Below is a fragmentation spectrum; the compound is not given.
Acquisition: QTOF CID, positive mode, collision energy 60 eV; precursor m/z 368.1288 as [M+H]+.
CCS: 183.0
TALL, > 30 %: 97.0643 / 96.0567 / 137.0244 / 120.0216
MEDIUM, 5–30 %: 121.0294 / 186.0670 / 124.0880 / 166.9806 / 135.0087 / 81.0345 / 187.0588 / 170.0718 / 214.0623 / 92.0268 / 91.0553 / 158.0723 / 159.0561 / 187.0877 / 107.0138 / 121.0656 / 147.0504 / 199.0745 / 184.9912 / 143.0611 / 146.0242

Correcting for [M+H]+, the parent compound comes out at 368.1288 - 1.0073 = 367.1215 Da.
Of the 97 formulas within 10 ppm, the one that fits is C16H21N3O5S (+3.6 ppm, RDBE 8).
Fragments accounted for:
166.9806 C7H3O3S+, loss of C9H19N3O2
137.0244 C7H5O3+, loss of C9H17N3O2S
124.0880 C6H10N3+, loss of C10H12O5S
121.0294 C7H5O2+, loss of C9H17N3O3S
96.0567 C4H6N3+, loss of C12H16O5S
Compound: 2-ethoxy-5-{[5-methyl-1-(propan-2-yl)-1H-pyrazol-3-yl]sulfamoyl}benzoic acid. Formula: C16H21N3O5S. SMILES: CCOc1ccc(S(=O)(=O)Nc2cc(C)n(C(C)C)n2)cc1C(=O)O.
